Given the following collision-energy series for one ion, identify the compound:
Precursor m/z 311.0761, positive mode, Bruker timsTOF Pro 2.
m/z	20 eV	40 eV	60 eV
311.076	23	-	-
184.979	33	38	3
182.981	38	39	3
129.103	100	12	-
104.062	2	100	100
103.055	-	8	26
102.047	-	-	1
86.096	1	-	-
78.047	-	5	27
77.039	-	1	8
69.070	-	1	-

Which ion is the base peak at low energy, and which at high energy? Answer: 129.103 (C6H13N2O+) and 104.062 (C8H8+), respectively.
Q: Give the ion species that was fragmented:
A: [M+H]+
Q: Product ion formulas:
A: 182.981 C8H8Br+, 129.103 C6H13N2O+, 104.062 C8H8+, 103.055 C8H7+, 78.047 C6H6+
Q: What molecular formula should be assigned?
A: C14H19BrN2O
Q: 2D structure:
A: CC(NC(=O)NC1CCCC1)c1ccc(Br)cc1
